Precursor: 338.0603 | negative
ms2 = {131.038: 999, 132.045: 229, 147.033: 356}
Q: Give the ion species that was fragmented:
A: [M-H]-
Q: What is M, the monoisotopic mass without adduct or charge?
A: 339.0678
Q: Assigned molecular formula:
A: C17H13N3O3S
Q: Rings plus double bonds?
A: 13
Q: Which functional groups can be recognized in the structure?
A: lactam; aniline nitrogen; sulfonamide; benzene ring; pyridine
Q: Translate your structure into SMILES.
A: O=C1Cc2cc(S(=O)(=O)Nc3cccc4cccnc34)ccc2N1
Q: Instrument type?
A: Bruker timsTOF Pro 2
Q: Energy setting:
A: 40 eV
Q: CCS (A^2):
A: 175.4
